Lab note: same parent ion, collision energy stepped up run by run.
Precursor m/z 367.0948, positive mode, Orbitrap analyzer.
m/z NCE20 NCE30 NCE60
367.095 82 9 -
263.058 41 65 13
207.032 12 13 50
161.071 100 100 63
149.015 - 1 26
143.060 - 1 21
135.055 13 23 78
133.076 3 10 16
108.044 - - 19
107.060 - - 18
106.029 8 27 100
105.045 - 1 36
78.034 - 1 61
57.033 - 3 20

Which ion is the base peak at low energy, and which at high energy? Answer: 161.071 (C9H9N2O+) and 106.029 (C6H4NO+), respectively.
Adduct: [M+H]+
Fragments: 207.032 C10H8ClN2O+; 161.071 C9H9N2O+; 143.060 C9H7N2+; 135.055 C7H7N2O+; 133.076 C8H9N2+; 108.044 C6H6NO+; 107.060 C6H7N2+; 106.029 C6H4NO+
Formula: C19H15ClN4O2
Smiles: O=C(c1cccnc1)N1CC(n2nc(-c3ccc(Cl)cc3)ccc2=O)C1
